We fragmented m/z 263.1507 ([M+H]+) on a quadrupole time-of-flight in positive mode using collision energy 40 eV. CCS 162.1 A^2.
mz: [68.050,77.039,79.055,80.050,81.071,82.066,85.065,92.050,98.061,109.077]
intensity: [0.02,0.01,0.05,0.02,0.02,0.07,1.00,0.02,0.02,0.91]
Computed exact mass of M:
262.1430
Ion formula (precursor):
C13H19N4O2+
Which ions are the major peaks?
109.077 C6H9N2+; 85.065 C5H9O+
Calculated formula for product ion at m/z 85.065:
C5H9O+
Which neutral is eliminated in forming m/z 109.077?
C7H10N2O2
MolecularFormula:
C13H18N4O2
Calc. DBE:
7
Groups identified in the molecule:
methoxy; pyrazole
Which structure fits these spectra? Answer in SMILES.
COC1(c2noc(Cn3nc(C)cc3C)n2)CCC1
Molecule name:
5-[(3,5-dimethyl-1H-pyrazol-1-yl)methyl]-3-(1-methoxycyclobutyl)-1,2,4-oxadiazole
